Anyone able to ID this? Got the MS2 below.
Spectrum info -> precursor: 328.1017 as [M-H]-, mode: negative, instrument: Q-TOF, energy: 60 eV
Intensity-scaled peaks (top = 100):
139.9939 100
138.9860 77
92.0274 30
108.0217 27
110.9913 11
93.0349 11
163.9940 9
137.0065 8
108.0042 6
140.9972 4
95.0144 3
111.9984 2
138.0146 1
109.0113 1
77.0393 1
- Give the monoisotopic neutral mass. 329.1086
- Assign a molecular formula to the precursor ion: C18H18NO3S-
- Annotated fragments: 139.9939 C6H4O2S-; 138.9860 C6H3O2S-; 110.9913 C5H3OS-; 93.0349 C6H5O-; 92.0274 C6H4O-
- How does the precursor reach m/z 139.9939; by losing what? C12H14NO
- Best-fit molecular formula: C18H19NO3S
- Key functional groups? amide, phenol, benzene ring
- Annotation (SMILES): O=C(CS(=O)c1ccc(O)cc1)NC1(c2ccccc2)CCC1
